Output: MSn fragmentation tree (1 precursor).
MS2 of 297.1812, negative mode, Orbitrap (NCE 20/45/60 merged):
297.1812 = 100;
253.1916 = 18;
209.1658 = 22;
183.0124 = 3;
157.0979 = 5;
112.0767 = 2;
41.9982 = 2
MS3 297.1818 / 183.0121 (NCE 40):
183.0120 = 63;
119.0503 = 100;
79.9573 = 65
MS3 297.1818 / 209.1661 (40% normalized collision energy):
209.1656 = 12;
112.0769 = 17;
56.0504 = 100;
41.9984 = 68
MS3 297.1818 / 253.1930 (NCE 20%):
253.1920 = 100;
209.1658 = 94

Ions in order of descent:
C15H25N2O4-, minus C3H4O3 gives C12H21N2O-
C15H25N2O4-, minus CO2 gives C14H25N2O2-
- Fragmented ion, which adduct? [M-H]-
- Predicted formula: C15H26N2O4
- Top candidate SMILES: CC1OC(C)C(C(=O)N2CCCN(CC(=O)O)CC2)C1C
